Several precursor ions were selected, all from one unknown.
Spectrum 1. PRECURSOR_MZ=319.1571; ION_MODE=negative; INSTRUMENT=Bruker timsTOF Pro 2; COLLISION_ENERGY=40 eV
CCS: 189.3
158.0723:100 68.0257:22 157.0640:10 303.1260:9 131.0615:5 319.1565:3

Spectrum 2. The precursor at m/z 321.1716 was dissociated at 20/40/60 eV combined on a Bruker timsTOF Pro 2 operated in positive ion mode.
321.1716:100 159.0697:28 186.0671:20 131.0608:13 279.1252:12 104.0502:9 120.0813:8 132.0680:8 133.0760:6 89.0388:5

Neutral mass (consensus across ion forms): 320.1644 from 319.1571 as [M-H]-; 320.1643 from 321.1716 as [M+H]+
1. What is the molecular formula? C19H20N4O
2. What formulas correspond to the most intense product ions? from the [M+H]+ precursor, 279.1252 C16H15N4O+; 186.0671 C10H8N3O+; 120.0813 C8H10N+; 104.0502 C7H6N+; 89.0388 C7H5+
3. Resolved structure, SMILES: Cc1cc(C(=O)Nc2ccc(C(C)C)cc2)ccc1-n1cncn1
